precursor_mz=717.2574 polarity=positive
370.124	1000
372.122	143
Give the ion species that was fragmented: [2M+Na]+
Give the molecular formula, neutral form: C14H25N3O3S2
Instrument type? Bruker timsTOF Pro 2
CE: 40 eV
CCS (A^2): 262.6
